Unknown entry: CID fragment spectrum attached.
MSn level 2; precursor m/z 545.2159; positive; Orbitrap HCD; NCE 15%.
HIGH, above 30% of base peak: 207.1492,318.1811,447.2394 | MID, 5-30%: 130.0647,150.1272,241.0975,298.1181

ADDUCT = [M+H]+
FORMULA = C26H33N4O7P
GROUPS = amide; phosphate; benzene ring; indole
SMILES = O=C(CNC(=O)C(COP(=O)(O)O)NC(=O)CCc1c[nH]c2ccccc12)NCCCCc1ccccc1
NAME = BRCA1-IN-2
